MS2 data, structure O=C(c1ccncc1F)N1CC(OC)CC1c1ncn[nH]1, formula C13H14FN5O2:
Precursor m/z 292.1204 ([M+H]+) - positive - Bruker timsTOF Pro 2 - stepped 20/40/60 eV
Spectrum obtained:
strong (>30%): 96.025 [C5H3FN+] 120.056 124.020 [C6H3FNO+] 197.073 [C9H10FN2O2+] 272.115 [C13H14N5O2+] 292.121 [C13H15FN5O2+]
medium (5-30%): 76.019 78.035 96.057 98.041 [C5H5FN+] 135.067 146.035 [C7H4N3O+] 260.095 [C12H11FN5O+]
weak (<5%): 69.014 179.062 [C9H8FN2O+] 223.089 [C11H12FN2O2+]
Ion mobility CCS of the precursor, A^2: 165.3
